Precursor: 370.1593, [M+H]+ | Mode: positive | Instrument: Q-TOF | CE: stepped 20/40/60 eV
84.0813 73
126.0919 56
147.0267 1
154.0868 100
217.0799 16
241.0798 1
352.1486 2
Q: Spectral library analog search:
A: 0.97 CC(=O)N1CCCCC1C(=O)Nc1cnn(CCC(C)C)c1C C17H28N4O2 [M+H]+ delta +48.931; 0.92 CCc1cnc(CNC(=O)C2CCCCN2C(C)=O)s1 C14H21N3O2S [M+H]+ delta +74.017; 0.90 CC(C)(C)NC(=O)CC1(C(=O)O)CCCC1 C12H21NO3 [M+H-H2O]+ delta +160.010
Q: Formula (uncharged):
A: C20H23N3O2S
Q: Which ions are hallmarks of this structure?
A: 84.0813 = tetrahydropyridinium (piperidine type)
Q: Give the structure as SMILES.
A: CC(=O)N1CCCCC1C(=O)Nc1nc(-c2ccc3c(c2)CCC3)cs1
Q: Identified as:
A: 1-acetyl-N-[4-(2,3-dihydro-1H-inden-5-yl)-1,3-thiazol-2-yl]piperidine-2-carboxamide
